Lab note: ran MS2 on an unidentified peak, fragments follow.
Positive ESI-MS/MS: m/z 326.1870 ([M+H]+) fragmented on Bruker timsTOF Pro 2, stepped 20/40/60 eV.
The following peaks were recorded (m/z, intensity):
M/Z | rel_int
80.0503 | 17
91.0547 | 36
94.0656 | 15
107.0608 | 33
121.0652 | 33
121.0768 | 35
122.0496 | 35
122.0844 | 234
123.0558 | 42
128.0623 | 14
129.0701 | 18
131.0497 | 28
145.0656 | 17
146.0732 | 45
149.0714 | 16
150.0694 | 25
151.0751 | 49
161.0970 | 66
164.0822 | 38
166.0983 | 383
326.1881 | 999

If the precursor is [M+H]+, then M = 326.1870 - 1.0073 = 325.1797 Da.
27 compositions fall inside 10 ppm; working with C19H23N3O2 (+2.1 ppm; RDBE 10).
Product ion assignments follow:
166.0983 C8H12N3O+, loss of C11H12O
164.0822 C8H10N3O+, loss of C11H14O
161.0970 C11H13O+, loss of C8H11N3O
146.0732 C8H8N3+, loss of C11H16O2
123.0558 C6H7N2O+, loss of C13H17NO
122.0844 C7H10N2+, loss of C12H14NO2
122.0496 C6H6N2O+, loss of C13H18NO
121.0768 C7H9N2+, loss of C12H15NO2
91.0547 C7H7+, loss of C12H17N3O2; benzyl/tropylium
Verdict: COc1ccc(C(NC(=O)c2ccnc(N(C)C)c2)C2CC2)cc1 (formula C19H23N3O2).
